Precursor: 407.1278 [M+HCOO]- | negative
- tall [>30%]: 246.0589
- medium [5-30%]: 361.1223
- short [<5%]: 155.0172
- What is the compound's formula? C18H22N2O4S
- Key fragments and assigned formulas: 361.1223 C18H21N2O4S-, 246.0589 C13H12NO2S-, 155.0172 C7H7O2S-
- Ring/double-bond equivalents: 9
- Output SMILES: Cc1ccc(S(=O)(=O)N(CCC(=O)NCCO)c2ccccc2)cc1
- Give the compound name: N-(2-hydroxyethyl)-3-(N-phenyl-4-methylbenzenesulfonamido)propanamide
- MS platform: Bruker timsTOF Pro 2
- Which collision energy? 20 eV
- Collision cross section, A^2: 188.6
